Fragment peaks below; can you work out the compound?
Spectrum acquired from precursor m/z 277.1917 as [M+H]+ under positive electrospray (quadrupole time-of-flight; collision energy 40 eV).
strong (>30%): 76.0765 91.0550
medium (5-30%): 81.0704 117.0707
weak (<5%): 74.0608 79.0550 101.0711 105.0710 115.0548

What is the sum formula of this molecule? C16H24N2O2. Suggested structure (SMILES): CN(CCO)C(=O)NC1CCC(Cc2ccccc2)C1.
